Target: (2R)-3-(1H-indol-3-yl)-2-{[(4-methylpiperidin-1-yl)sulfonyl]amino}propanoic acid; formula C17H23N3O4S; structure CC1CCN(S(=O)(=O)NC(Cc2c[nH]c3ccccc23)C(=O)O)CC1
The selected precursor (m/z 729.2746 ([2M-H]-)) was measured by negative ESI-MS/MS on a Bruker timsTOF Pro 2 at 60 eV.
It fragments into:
**Small [up to 5%]** 64.971 194.028
**Medium [5 to 30%]** 155.062 221.039 265.029
**Large [over 30%]** 157.077
CCS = 250.5
